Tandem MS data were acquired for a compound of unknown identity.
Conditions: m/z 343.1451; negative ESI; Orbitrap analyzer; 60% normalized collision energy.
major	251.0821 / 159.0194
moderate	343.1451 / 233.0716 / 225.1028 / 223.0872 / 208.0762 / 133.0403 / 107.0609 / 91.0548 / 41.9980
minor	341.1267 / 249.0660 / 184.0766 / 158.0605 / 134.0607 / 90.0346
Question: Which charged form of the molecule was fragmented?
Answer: [M-H]-
Question: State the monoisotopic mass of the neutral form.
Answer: 344.1525
Question: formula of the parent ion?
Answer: C22H19N2O2-
Question: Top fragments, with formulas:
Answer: 251.0821 C15H11N2O2-, 225.1028 C14H13N2O-, 208.0762 C14H10NO-, 159.0194 C8H3N2O2-, 41.9980 CNO-
Question: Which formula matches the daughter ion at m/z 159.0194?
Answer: C8H3N2O2-
Question: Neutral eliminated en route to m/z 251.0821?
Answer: C7H8
Question: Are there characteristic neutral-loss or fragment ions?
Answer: 41.9980 = cyanate
Question: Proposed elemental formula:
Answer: C22H20N2O2
Question: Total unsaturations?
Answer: 14
Question: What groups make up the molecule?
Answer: amide; benzene ring
Question: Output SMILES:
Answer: Cc1ccc(C(=O)Nc2cccc(NC(=O)c3ccc(C)cc3)c2)cc1
